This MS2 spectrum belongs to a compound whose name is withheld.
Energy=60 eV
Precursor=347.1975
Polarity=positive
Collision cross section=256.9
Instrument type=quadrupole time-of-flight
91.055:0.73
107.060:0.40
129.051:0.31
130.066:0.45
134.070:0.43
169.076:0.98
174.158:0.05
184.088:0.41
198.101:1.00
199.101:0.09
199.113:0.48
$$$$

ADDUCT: [M+H]+
NEUTRAL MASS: 346.1906
PRECURSOR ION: C20H23N6+
FRAGMENTS: 199.113 C12H13N3+, 184.088 C11H10N3+, 169.076 C11H9N2+, 134.070 C7H8N3+, 91.055 C7H7+
DIAGNOSTIC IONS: 91.055 = benzyl/tropylium
FORMULA: C20H22N6
RDBE: 13
GROUPS: aniline nitrogen; benzene ring; piperidine; pyrimidine
SMILES: c1ccc(Cc2nccc(N3CCC(Nc4cccnn4)CC3)n2)cc1
NAME: N-[1-(2-benzylpyrimidin-4-yl)piperidin-4-yl]pyridazin-3-amine
